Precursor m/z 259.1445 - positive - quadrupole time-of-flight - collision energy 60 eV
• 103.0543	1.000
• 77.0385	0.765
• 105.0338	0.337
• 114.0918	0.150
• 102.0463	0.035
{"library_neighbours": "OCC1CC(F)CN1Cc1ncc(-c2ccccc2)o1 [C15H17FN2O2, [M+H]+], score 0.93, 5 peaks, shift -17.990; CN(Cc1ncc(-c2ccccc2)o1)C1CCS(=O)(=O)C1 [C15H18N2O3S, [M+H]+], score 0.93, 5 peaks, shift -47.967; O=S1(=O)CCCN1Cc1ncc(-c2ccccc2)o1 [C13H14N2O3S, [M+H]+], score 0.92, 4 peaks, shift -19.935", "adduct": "[M+H]+", "candidate_formulas": "C15H18N2O2 (+1.5 ppm), C12H22ClF3 (+3.9 ppm), C10H19ClN6 (+4.8 ppm), C14H23ClO2 (-5.6 ppm), C9H20F2N2O4 (-7.3 ppm); 13 CHNOPSFCl formulas within 10 ppm", "formula": "C15H18N2O2", "fragments": "114.0918 C6H12NO+; 77.0385 C6H5+", "smiles": "C1CN(Cc2ncc(-c3ccccc3)o2)C(C)CO1"}
